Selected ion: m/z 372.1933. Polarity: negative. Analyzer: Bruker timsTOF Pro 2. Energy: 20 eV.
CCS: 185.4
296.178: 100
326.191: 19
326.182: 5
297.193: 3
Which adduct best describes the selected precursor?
[M+HCOO]-
Formulas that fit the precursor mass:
C19H25N3O2 (+1.3 ppm), C14H26ClN7 (+3.9 ppm), C14H25F4N3O (+5.3 ppm), C16H29N3O2S (-9.0 ppm); 27 CHNOPSFCl formulas within 10 ppm
Top-ranked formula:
C19H25N3O2
Formula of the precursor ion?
C20H26N3O4-
Compound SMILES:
Cc1n[nH]c(C)c1CC(=O)N1CCCC(CO)(c2ccccc2)C1
